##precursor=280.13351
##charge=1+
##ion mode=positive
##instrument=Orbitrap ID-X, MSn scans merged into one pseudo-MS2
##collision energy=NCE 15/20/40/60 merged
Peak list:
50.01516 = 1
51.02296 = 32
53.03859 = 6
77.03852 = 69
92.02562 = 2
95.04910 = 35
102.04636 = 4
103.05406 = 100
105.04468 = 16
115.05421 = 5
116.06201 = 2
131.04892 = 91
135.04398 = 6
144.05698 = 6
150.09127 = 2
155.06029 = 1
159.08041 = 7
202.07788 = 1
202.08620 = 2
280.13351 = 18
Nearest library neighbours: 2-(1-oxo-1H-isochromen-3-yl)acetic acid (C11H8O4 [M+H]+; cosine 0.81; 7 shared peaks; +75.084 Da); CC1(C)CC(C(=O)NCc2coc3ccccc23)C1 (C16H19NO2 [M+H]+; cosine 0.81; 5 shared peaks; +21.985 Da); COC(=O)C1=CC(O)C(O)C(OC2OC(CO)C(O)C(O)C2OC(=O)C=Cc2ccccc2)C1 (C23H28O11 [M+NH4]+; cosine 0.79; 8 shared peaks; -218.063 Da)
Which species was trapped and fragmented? [M+H-H2O]+
Monoisotopic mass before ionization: 297.1365
Which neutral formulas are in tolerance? C18H19NO3 (+1.0 ppm), C16H21F2NS (+1.8 ppm), C13H20ClN5O (+3.9 ppm); 13 CHNOPSFCl formulas within 5 ppm
Write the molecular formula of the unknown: C18H19NO3
Identify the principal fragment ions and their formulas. 159.08041 C11H11O+, 144.05698 C10H8O+, 135.04398 C8H7O2+, 131.04892 C9H7O+, 115.05421 C9H7+, 103.05406 C8H7+, 95.04910 C6H7O+, 77.03852 C6H5+
Assign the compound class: Phenylpropanoids and polyketides > Cinnamic acids and derivatives > Cinnamic acid amides
Any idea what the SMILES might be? COc1ccc(C(O)CNC(=O)C=Cc2ccccc2)cc1
Molecule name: (-)-aegeline
